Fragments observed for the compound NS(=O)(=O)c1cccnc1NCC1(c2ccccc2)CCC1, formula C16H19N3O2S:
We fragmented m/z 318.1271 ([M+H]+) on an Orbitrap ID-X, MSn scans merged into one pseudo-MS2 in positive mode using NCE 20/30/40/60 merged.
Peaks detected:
       M/Z  Rel. Int.
   65.0385        393
   67.0541        153
   91.0541       1000
   93.0446        167
  145.1011        185
  174.0332         83
  175.0172        161
  318.1271        325
